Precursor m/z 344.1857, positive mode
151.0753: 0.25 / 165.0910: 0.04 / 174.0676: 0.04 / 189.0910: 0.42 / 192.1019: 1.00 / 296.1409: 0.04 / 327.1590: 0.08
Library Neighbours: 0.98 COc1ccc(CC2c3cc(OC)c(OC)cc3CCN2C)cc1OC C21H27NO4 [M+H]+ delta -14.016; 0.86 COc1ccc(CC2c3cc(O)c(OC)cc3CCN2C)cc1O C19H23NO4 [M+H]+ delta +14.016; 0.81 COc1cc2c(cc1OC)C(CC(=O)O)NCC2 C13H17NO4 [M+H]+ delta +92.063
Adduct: [M+H]+
Neutral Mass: 343.1784
Formula: C20H25NO4
Fragments: 327.1590 C20H23O4+; 192.1019 C11H14NO2+; 189.0910 C12H13O2+; 174.0676 C11H10O2+; 151.0753 C9H11O2+
Class: Organoheterocyclic compounds > Isoquinolines and derivatives > Benzylisoquinolines
Smiles: COc1ccc(CC2NCCc3cc(OC)c(OC)cc32)cc1OC
Name: Tetrahydropapaverine
Instrument: Orbitrap ID-X
Collision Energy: 30% (normalized)
